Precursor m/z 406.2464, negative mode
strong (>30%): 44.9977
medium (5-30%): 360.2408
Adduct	[M+HCOO]-
Formula	C19H31N5O2
Fragments	360.2408 C19H30N5O2-
Groups	urea, piperidine
Smiles	c1cn(CC2CCCN(C(=O)NC3CCOC4(CCCCC4)C3)C2)nn1
Name	N-{1-oxaspiro[5.5]undecan-4-yl}-3-[(1H-1,2,3-triazol-1-yl)methyl]piperidine-1-carboxamide
Instrument	Orbitrap ID-X
Collision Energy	NCE 20%
